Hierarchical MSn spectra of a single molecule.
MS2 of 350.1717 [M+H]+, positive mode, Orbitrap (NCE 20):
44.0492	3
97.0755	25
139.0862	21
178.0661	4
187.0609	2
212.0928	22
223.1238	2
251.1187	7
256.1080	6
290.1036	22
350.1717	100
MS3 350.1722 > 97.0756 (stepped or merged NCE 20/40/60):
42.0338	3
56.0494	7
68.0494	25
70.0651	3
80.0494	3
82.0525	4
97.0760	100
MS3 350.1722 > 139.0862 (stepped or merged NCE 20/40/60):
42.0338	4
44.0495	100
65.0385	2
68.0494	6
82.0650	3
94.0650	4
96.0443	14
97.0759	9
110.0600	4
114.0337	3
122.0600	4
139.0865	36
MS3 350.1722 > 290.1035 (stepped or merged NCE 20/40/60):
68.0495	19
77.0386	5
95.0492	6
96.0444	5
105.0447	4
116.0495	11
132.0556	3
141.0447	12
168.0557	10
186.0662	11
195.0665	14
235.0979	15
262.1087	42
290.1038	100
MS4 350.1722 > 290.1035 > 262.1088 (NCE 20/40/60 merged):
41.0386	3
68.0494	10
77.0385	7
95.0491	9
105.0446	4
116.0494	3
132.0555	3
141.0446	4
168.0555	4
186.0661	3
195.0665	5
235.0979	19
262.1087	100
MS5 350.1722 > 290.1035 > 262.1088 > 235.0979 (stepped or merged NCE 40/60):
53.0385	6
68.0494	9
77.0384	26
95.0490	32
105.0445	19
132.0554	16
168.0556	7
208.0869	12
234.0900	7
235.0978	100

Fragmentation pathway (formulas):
C18H20N7O+ -(C13H11N5O)-> C5H9N2+
C18H20N7O+ -(C11H9N5)-> C7H11N2O+
C18H20N7O+ -(C2H8N2)-> C16H12N5O+ -(CO)-> C15H12N5+ -(CHN)-> C14H11N4+
Formula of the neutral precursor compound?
C18H19N7O
Annotation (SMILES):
O=C1CC2(CN(c3ncnc4c3cnn4-c3ccccc3)C2)NCCN1
